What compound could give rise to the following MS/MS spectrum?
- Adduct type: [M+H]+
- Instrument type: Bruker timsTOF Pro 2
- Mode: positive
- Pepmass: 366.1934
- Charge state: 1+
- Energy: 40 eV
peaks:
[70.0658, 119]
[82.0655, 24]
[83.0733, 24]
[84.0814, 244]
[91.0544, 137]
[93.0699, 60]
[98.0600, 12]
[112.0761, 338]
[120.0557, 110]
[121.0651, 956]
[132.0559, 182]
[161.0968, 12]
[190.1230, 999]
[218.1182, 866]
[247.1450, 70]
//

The [M+H]+ assignment implies a neutral mass of 366.1934 - 1.0073 = 365.1861 Da.
Neutral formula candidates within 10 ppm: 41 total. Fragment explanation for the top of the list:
C17H24FN5O3 -0.5 ppm, 100%
C20H23N5O2 +2.6 ppm, 100%
C15H24ClN9 +4.9 ppm, 100%
Although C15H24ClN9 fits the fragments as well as C20H23N5O2 does, the formula is C20H23N5O2 (+2.6 ppm, RDBE 12).
Observed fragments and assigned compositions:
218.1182 C13H16NO2+, loss of C7H8N4
190.1230 C12H16NO+, loss of C8H8N4O
132.0559 C7H6N3+, loss of C13H18N2O2
121.0651 C8H9O+, loss of C12H15N5O
112.0761 C6H10NO+, loss of C14H14N4O
91.0544 C7H7+, loss of C13H17N5O2; benzyl/tropylium
84.0814 C5H10N+, loss of C15H14N4O2
These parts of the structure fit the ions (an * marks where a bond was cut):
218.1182 *Cc1ccccc1OCC(=O)N1CCCC1
132.0559 *Cc1nnc2ccccn12
121.0651 *COc1ccccc1C*
112.0761 *CC(=O)N1CCCC1
The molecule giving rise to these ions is C(NCc1nnc2ccccn12)c1ccccc1OCC(=O)N1CCCC1 (C20H23N5O2).
